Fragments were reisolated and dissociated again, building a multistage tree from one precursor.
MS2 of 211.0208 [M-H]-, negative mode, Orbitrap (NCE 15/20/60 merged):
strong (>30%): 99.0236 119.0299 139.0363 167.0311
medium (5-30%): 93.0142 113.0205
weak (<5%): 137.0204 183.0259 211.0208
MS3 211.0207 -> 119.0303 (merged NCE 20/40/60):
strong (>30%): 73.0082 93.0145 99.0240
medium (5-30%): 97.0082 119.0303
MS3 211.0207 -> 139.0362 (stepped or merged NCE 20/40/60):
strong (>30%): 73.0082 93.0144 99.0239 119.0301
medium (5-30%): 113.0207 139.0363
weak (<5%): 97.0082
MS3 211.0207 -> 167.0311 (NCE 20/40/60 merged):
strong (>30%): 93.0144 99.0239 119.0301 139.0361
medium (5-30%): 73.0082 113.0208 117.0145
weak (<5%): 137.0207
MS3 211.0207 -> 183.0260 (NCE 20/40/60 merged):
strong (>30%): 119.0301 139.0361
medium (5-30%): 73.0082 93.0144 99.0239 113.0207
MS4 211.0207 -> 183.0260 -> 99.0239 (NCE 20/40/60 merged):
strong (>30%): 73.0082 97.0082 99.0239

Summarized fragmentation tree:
C10H5F2O3- -(C2HFO3)-> C8H4F-
C10H5F2O3- -(C2O3)-> C8H5F2-
C10H5F2O3- -(CO2)-> C9H5F2O-
C10H5F2O3- -(CO)-> C9H5F2O2-
Formula: C10H6F2O3
Smiles: c1c(F)cc(F)c2oc(C(=O)O)c(C)c12
